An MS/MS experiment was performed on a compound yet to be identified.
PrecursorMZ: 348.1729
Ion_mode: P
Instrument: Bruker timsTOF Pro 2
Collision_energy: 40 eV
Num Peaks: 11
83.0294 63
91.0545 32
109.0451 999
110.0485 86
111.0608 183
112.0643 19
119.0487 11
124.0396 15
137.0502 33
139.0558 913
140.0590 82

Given [M+H]+, one obtains M = 348.1729 - 1.0073 = 347.1656 Da.
Accurate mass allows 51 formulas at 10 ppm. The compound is C18H22FN3O3 (+3.2 ppm, 9 rings plus double bonds).
Sub-formulas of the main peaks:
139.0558 C8H8FO+, loss of C10H15N3O2
111.0608 C7H8F+, loss of C11H15N3O3
109.0451 C7H6F+, loss of C11H17N3O3; fluorobenzyl
91.0545 C7H7+, loss of C11H16FN3O3; benzyl/tropylium
83.0294 C5H4F+, loss of C13H19N3O3
Bond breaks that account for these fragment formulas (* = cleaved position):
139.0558 *Cc1cc(F)ccc1OC
111.0608 *Cc1cc(F)ccc1*
109.0451 *Cc1cc(F)ccc1*
Identified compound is 1-(3,5-dimethyl-1,2-oxazole-4-carbonyl)-4-[(5-fluoro-2-methoxyphenyl)methyl]piperazine; C18H22FN3O3; c1c(F)ccc(OC)c1CN1CCN(C(=O)c2c(C)noc2C)CC1
